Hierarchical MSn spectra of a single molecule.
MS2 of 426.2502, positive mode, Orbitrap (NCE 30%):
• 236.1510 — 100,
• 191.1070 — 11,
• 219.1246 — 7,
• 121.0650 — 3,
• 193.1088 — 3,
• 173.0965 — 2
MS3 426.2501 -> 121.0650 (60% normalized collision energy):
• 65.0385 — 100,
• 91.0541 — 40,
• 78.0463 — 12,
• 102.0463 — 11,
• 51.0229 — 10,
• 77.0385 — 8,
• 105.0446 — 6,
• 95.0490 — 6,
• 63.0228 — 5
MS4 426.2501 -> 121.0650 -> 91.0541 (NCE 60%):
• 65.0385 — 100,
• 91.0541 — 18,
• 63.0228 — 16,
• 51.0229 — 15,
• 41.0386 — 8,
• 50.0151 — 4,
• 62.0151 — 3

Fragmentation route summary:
C23H32N5O3+ -(C15H23N5O2)-> C8H9O+ -(CH2O)-> C7H7+
Adduct: [M+H]+
Formula: C23H31N5O3
Smiles: O=C(CC(C)Cc1ccccc1OC)N1CCN(c2nnc(C)c(C)c2C(N)=O)CC1
